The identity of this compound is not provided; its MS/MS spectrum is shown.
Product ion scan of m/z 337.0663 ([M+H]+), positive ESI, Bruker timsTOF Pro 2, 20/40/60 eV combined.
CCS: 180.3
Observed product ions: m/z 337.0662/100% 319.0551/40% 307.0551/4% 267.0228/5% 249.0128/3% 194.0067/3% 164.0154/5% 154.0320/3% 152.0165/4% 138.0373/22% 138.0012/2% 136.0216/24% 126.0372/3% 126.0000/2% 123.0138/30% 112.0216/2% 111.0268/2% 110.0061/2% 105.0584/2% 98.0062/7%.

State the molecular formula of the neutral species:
C15H13FN2O4S
Give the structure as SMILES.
O=C(O)c1ccc(F)c(NC(=O)c2cnc(C3CCCO3)s2)c1
